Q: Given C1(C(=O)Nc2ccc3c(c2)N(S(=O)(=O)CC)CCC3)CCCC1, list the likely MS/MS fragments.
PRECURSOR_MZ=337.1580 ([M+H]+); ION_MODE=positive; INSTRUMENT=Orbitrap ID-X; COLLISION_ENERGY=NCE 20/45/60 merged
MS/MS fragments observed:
69.069,312
130.065,93
132.068,22
147.091,542
148.099,535
241.101,22
243.149,182
244.157,204
337.158,1000
